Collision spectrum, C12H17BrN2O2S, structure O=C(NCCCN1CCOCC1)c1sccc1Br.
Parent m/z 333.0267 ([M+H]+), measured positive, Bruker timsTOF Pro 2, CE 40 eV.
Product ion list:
<pre>
188.9013/100.0
217.9271/15.2
245.9594/25.9
</pre>
